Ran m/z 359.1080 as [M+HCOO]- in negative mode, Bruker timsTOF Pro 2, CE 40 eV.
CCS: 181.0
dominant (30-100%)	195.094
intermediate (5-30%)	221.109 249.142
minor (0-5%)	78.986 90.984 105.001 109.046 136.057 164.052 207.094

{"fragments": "249.142 C14H18FN2O-; 221.109 C12H14FN2O-; 195.094 C10H12FN2O-", "formula": "C14H19FN2O3S", "rdbe": "6", "name": "2-(1,1-dioxo-1lambda6-thiomorpholin-4-yl)-N-[(3-fluoro-4-methylphenyl)methyl]acetamide", "smiles": "Cc1ccc(CNC(=O)CN2CCS(=O)(=O)CC2)cc1F"}
